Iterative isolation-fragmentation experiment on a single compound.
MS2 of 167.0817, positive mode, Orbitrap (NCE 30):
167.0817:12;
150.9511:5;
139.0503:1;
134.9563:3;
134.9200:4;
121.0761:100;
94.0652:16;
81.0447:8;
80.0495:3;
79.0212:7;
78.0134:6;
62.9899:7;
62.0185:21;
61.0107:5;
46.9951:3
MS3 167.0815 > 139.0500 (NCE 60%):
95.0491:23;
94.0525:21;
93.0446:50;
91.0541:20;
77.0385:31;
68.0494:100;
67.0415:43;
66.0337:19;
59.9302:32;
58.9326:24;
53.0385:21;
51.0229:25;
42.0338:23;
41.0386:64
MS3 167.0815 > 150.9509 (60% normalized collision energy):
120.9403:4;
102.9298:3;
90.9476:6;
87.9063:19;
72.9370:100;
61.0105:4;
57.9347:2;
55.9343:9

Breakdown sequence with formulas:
C8H11N2O2+ -(C2H4)-> C6H7N2O2+
ADDUCT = [M+H]+
FORMULA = C8H10N2O2
SMILES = O=C(O)Cn1ccc(C2CC2)n1
